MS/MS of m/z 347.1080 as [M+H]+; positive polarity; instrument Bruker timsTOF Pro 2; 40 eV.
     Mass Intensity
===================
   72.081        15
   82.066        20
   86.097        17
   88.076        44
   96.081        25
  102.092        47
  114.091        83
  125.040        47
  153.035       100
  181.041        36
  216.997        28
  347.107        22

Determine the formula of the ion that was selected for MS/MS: C14H20FN2O5S+
Ion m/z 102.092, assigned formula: C5H12NO+
Formula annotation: C14H19FN2O5S
Putative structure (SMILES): Cc1c(F)cc(C(=O)O)cc1S(=O)(=O)NCC1CN(C)CCO1
Identified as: 3-fluoro-4-methyl-5-{[(4-methylmorpholin-2-yl)methyl]sulfamoyl}benzoic acid
